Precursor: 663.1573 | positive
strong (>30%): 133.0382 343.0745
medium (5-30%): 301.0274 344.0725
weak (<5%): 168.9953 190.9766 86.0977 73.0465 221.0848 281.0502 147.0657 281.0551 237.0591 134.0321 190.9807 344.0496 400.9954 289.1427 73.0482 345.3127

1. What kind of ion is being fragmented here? [2M+Na]+
2. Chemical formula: C15H16N2O4S
3. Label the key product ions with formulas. 190.9766 C7H4NaO3S+, 168.9953 C7H5O3S+, 133.0382 C5H6N2NaO+
4. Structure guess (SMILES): CC(C)S(=O)(=O)c1ccccc1C(=O)Nc1cccnc1O
5. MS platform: Bruker timsTOF Pro 2
6. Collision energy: 60 eV
7. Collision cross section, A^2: 237.1
